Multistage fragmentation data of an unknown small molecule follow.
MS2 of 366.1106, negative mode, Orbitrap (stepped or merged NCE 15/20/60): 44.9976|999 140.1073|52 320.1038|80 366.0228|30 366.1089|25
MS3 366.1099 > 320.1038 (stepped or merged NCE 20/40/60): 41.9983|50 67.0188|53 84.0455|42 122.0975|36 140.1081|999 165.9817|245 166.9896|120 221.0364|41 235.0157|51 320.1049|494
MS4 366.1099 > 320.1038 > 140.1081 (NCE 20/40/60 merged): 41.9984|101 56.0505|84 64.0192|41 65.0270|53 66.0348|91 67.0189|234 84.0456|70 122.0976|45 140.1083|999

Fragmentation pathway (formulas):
C14H19F3N3O3S- -(CH2O2)-> C13H17F3N3OS- -(C5H3F3N2S)-> C8H14NO-
Question: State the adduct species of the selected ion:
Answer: [M+HCOO]-
Question: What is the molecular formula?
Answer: C13H18F3N3OS
Question: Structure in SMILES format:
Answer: CC(C)(C)NC(=O)C1CCN(c2nc(C(F)(F)F)cs2)C1
